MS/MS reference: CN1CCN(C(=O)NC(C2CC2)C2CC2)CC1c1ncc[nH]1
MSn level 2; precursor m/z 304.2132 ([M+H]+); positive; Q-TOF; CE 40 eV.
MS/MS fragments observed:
Less abundant, 5-30%: 69.045; 70.065; 84.068; 93.070. Abundant, >30%: 67.055; 95.086; 97.076; 99.092.
